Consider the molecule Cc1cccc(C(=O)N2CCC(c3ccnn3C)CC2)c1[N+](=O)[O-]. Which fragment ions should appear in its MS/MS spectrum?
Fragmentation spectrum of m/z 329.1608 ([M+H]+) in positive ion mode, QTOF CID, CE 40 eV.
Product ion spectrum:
strong (>30%): 164.035 109.076
medium (5-30%): 106.042 65.039
weak (<5%): 164.119 147.032 134.036 108.045 92.050
